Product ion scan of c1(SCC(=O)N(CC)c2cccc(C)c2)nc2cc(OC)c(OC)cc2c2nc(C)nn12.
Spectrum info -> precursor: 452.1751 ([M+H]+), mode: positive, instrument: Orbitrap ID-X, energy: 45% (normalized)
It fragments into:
{"peaks": [[317.070, 40, "C14H13N4O3S+"], [289.076, 99, "C13H13N4O2S+"], [277.076, 36, "C12H13N4O2S+"], [261.098, 11], [245.103, 31, "C12H13N4O2+"], [220.030, 100], [192.084, 29, "C11H14NS+"], [176.107, 40, "C11H14NO+"], [161.084, 21, "C10H11NO+"], [148.112, 44, "C10H14N+"], [120.081, 13, "C8H10N+"], [105.070, 23, "C8H9+"]]}
